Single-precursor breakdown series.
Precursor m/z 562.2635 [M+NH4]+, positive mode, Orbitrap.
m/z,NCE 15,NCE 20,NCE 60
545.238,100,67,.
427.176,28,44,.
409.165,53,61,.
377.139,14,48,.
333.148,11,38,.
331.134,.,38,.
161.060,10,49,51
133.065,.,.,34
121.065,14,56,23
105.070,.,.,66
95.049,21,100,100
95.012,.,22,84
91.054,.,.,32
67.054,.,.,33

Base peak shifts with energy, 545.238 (C29H37O10+) first, then 95.049 (C6H7O+) at the top of the ramp.
Annotated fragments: 545.238 C29H37O10+; 427.176 C24H27O7+; 409.165 C24H25O6+; 377.139 C23H21O5+; 161.060 C10H9O2+; 133.065 C9H9O+; 121.065 C8H9O+; 105.070 C8H9+. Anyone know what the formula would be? C29H36O10. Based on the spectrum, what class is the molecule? Lipids and lipid-like molecules > Steroids and steroid derivatives > Steroid lactones. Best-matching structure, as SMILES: COC(=O)C=CC12COC(C)(C)C1C(O)C(OC(C)=O)C1(C)C2CCC2(C)C(c3ccoc3)OC(=O)C3OC321.
